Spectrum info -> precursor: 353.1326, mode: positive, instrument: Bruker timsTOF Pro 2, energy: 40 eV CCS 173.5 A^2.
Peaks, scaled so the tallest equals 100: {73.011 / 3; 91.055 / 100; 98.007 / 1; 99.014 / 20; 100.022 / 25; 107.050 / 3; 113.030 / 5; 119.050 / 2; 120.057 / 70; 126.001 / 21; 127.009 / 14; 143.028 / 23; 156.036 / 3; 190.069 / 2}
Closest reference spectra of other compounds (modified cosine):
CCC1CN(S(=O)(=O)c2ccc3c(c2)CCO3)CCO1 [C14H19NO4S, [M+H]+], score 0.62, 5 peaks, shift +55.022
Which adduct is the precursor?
[M+H]+
Molecular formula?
C20H20N2O2S
Composition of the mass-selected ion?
C20H21N2O2S+
Enter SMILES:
Cc1ncsc1C(=O)NCCc1ccc(OCc2ccccc2)cc1
